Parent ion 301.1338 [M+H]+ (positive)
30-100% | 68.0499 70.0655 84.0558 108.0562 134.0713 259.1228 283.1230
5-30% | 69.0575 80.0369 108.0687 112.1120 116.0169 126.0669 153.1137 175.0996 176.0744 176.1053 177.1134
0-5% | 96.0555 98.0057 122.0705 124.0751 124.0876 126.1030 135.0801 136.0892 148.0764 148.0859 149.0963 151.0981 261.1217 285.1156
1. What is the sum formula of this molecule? C12H20N4O3S
2. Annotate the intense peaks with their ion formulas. 283.1230 C12H19N4O2S+, 259.1228 C10H19N4O2S+, 134.0713 C7H8N3+, 108.0562 C5H6N3+, 84.0558 C3H6N3+, 70.0655 C4H8N+, 69.0575 C4H7N+, 68.0499 C4H6N+
3. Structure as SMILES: CCCS(=O)(=O)N1CCC(n2ccc(NC(C)=O)n2)C1
4. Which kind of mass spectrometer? Bruker timsTOF Pro 2
5. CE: 40 eV
6. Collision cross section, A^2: 165.6
